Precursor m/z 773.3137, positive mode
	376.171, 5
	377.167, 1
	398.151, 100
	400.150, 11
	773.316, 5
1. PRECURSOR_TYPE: [2M+Na]+
2. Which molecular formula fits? C19H25N3O3S
3. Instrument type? Bruker timsTOF Pro 2
4. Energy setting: 20 eV
5. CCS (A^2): 268.3
